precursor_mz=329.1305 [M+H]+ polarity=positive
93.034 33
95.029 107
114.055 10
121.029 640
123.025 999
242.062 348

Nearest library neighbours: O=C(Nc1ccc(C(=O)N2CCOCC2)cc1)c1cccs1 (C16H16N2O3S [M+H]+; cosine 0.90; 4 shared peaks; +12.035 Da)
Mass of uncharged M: 328.1223
Top-ranked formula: C18H17FN2O3
Write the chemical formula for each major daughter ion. 242.062 C14H9FNO2+; 123.025 C7H4FO+; 95.029 C6H4F+
What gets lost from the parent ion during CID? C4H9NO (morpholine) to 242.062
Proposed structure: c1cc(F)cc(C(=O)Nc2ccc(C(=O)N3CCOCC3)cc2)c1
MS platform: Bruker timsTOF Pro 2
CE: 40 eV
Collision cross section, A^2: 184.5
